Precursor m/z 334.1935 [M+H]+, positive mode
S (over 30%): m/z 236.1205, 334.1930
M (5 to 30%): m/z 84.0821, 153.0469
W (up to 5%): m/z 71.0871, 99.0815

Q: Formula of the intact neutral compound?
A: C18H24FN3O2
Q: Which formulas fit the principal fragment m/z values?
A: 236.1205 C12H15FN3O+; 153.0469 C7H6FN2O+; 84.0821 C5H10N+; 71.0871 C5H11+
Q: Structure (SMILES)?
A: C1(Nc2nc3cc(F)ccc3o2)CCN(C(=O)C(CC)CC)CC1
Q: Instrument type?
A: Bruker timsTOF Pro 2
Q: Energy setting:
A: 20/40/60 eV combined
Q: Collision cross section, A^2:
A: 178.8
